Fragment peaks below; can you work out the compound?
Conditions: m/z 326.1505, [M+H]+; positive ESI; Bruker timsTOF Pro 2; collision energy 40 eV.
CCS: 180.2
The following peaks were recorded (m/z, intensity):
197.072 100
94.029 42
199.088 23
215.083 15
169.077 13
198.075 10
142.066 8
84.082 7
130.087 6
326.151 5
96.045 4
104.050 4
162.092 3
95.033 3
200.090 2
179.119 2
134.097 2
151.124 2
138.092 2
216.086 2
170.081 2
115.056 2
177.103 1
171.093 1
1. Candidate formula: C18H19N3O3
2. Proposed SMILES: Cc1nc(-c2ccccc2)ncc1C(=O)N1CCCCC1C(=O)O
